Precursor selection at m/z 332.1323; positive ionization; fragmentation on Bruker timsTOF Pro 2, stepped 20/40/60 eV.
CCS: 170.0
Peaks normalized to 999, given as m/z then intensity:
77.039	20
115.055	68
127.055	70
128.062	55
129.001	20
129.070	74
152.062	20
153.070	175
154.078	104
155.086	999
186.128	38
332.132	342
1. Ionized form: [M+H]+
2. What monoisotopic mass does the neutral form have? 331.1242
3. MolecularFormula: C18H21NO3S
4. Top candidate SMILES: C(CN(C)C(=O)C1CCS(=O)(=O)C1)c1cccc2ccccc12
